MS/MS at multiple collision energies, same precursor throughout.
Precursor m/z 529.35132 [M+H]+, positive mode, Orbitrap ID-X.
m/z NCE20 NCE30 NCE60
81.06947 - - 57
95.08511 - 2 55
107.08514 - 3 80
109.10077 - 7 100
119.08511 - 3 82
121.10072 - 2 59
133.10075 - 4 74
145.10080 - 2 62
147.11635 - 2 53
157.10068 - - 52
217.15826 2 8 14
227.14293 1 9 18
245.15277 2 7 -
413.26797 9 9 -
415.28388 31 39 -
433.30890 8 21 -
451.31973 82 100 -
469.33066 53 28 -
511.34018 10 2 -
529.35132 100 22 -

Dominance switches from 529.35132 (C32H49O6+) to 109.10077 (C8H13+) across the collision energy range.
1. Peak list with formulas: 469.33066 C30H45O4+; 451.31973 C30H43O3+; 433.30890 C30H41O2+; 415.28388 C26H39O4+; 227.14293 C16H19O+; 217.15826 C15H21O+; 157.10068 C12H13+; 147.11635 C11H15+
2. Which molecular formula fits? C32H48O6
3. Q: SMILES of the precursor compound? CC(=O)OC(CC(C)C1=C2CC(O)C3C4(C)CCC(=O)C(C)(C)C4CCC3(C)C2(C)CC1=O)C1OC1(C)C
4. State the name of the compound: Alisol C monoacetate
5. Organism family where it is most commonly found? Alismataceae
